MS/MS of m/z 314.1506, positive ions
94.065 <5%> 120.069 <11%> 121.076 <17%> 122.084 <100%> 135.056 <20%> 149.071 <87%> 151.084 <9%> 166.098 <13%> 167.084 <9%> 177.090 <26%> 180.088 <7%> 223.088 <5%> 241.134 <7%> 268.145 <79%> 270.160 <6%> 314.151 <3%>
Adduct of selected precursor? [M+H]+. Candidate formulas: C8H21FN7O3P (+1.8 ppm), C17H19N3O3 (+2.2 ppm), C8H24N7O2PS (-5.3 ppm), C11H20N7O2P (+5.5 ppm), C15H16FN7 (-5.7 ppm); 35 CHNOPSFCl formulas within 10 ppm. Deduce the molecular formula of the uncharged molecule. C17H19N3O3. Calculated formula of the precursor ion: C17H20N3O3+. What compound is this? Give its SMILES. CN(C)c1ccc(C(=O)NC(Cc2ccccc2)C(=O)O)cn1. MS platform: Bruker timsTOF Pro 2. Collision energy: 40 eV. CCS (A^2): 180.4.
